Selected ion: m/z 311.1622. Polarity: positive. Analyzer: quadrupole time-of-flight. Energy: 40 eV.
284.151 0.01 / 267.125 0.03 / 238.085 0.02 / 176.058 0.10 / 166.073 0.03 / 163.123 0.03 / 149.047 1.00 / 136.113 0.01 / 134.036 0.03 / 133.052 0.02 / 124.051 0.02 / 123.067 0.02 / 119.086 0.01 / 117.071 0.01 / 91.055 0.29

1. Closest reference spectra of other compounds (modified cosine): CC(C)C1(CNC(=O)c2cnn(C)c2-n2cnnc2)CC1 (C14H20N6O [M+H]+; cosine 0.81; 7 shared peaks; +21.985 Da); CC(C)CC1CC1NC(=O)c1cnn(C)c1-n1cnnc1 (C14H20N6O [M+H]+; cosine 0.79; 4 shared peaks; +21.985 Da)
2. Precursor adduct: [M+H]+
3. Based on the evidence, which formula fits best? C16H18N6O
4. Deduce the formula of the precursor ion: C16H19N6O+
5. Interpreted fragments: 176.058 C7H6N5O+; 134.036 C6H4N3O+; 91.055 C7H7+
6. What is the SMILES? Cn1ncc(C(=O)NCCCc2ccccc2)c1-n1cnnc1
